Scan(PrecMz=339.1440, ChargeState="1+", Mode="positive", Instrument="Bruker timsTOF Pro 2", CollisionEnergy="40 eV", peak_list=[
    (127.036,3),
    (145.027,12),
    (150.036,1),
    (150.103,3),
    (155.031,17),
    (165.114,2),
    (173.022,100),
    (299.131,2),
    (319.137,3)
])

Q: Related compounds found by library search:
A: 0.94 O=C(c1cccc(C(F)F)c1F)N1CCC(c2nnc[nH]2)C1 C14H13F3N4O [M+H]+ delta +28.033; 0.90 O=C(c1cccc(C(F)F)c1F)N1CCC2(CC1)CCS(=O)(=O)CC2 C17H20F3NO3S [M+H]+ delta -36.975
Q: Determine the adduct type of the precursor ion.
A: [M+H]+
Q: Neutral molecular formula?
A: C16H17F3N4O
Q: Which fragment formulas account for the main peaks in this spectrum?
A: 319.137 C16H17F2N4O+; 173.022 C8H4F3O+; 155.031 C8H5F2O+; 145.027 C7H4F3+
Q: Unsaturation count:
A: 9
Q: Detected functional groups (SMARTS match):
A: amide; benzene ring; piperidine; aryl fluoride
Q: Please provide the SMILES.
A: Cc1nc(C2CCCN(C(=O)c3ccc(F)c(C(F)F)c3)C2)n[nH]1
